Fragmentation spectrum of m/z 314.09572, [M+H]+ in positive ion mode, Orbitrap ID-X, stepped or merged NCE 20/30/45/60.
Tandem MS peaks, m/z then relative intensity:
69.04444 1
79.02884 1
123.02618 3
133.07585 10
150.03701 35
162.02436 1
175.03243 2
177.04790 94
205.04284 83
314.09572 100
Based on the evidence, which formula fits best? C16H15N3O2S. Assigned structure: Cc1cc(C)c2c(N)c(C(=O)Nc3cccc(O)c3)sc2n1. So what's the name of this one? 3-amino-N-(3-hydroxyphenyl)-4,6-dimethylthieno[2,3-b]pyridine-2-carboxamide.
